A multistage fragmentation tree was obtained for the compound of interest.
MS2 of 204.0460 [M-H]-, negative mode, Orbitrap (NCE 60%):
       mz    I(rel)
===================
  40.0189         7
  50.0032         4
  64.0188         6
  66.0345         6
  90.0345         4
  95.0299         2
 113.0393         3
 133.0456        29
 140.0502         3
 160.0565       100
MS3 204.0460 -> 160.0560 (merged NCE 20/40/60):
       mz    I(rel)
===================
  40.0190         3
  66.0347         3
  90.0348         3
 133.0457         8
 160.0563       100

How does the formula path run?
C11H7FNO2- -(CO2)-> C10H7FN-
Q: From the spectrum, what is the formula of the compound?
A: C11H8FNO2
Q: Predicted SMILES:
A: c1[nH]cc(-c2ccc(F)cc2)c1C(=O)O
